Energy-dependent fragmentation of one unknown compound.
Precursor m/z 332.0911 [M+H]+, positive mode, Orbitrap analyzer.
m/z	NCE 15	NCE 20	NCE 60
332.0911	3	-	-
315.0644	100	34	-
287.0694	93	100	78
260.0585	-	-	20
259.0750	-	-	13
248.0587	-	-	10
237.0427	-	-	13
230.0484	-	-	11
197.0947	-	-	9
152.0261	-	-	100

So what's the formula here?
C15H14ClN5O2
Write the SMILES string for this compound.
n1(-c2ccccc2Cl)nc2c(=O)n(CC(N)=O)nc(C)c2c1C
